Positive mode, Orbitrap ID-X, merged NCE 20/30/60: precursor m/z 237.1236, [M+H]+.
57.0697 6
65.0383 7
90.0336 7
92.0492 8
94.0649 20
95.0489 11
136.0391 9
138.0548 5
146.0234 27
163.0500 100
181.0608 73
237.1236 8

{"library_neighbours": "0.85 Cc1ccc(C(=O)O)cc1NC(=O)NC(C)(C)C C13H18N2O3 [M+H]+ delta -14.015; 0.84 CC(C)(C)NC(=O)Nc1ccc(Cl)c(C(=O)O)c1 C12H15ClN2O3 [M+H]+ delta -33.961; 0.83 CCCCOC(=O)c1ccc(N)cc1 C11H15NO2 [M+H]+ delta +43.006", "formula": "C12H16N2O3", "fragments": "181.0608 C8H9N2O3+, 163.0500 C8H7N2O2+, 146.0234 C8H4NO2+, 95.0489 C6H7O+, 94.0649 C6H8N+", "diagnostic_ions": "57.0697 = butyl cation", "rdbe": "6", "smiles": "CC(C)(C)NC(=O)Nc1cccc(C(=O)O)c1", "name": "3-[(tert-butylcarbamoyl)amino]benzoic acid"}
